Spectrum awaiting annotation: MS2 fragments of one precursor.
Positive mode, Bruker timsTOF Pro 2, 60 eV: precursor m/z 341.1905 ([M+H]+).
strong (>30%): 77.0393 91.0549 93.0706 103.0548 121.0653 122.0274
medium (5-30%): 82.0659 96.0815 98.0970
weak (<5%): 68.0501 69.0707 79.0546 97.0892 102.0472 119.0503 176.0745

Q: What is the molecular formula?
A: C17H28N2O3S
Q: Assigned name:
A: 3-(1-{ethyl[(1-methanesulfonylpiperidin-3-yl)methyl]amino}ethyl)phenol
Q: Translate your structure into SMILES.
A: CCN(CC1CCCN(S(C)(=O)=O)C1)C(C)c1cccc(O)c1
